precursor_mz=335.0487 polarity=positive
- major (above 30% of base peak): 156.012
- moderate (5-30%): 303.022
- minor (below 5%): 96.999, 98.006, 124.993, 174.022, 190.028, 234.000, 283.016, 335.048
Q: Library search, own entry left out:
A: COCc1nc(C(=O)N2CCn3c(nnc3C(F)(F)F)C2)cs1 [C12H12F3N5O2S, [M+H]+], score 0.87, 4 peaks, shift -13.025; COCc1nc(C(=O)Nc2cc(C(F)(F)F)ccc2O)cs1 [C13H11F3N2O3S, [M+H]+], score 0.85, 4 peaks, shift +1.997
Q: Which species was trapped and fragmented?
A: [M+H]+
Q: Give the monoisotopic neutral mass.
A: 334.0399
Q: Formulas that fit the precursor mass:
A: C11H10N8OS2 (-1.4 ppm), C13H10F4N2O2S (+4.5 ppm), C18H13ClF2S (+5.9 ppm), C7H16Cl2N6O3S (+9.8 ppm); 113 CHNOPSFCl formulas within 10 ppm
Q: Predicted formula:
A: C13H10F4N2O2S
Q: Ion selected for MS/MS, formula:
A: C13H11F4N2O2S+
Q: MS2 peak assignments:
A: 303.022 C12H7F4N2OS+; 156.012 C6H6NO2S+
Q: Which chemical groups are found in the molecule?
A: amide, methoxy, benzene ring, thiazole, trifluoromethyl, aryl fluoride
Q: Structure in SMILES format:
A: c1(F)ccc(C(F)(F)F)cc1NC(=O)c1csc(COC)n1
Q: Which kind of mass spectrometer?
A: Bruker timsTOF Pro 2
Q: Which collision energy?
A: stepped 20/40/60 eV
